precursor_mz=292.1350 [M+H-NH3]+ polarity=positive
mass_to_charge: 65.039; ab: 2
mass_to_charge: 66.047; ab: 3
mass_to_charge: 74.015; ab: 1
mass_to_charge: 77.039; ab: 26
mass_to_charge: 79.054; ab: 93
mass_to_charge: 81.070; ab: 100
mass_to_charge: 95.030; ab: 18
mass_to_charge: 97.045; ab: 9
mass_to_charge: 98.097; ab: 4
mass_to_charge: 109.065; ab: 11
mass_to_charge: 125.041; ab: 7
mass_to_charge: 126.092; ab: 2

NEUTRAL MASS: 308.1536
FORMULA: C16H21FN2O3
PRECURSOR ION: C16H19FNO3+
RDBE: 7
NAME: 2-[3-(2-fluorophenoxy)propanamido]cyclohexane-1-carboxamide
SMILES: NC(=O)C1CCCCC1NC(=O)CCOc1ccccc1F
INSTRUMENT: Bruker timsTOF Pro 2
COLLISION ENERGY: 60 eV
CCS: 163.4
